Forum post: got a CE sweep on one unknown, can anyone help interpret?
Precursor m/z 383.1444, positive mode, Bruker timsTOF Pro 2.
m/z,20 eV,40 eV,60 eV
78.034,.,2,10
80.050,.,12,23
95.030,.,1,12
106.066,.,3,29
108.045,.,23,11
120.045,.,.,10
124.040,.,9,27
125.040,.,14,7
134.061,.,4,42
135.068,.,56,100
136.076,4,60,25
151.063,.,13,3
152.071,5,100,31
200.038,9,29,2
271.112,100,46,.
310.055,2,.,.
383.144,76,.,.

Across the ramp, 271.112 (C12H19N2O3S+) is the base peak at the low end and 135.068 (C8H9NO+) at the high end.
ADDUCT	[M+H]+
FRAGMENTS	271.112 C12H19N2O3S+; 200.038 C8H10NO3S+; 152.071 C8H10NO2+; 151.063 C8H9NO2+; 136.076 C8H10NO+; 135.068 C8H9NO+; 134.061 C8H8NO+; 125.040 C7H6FO+
FORMULA	C18H23FN2O4S
SMILES	O=S(=O)(c1ccc(=O)n(CCCOc2ccc(F)cc2)c1)N(CC)CC
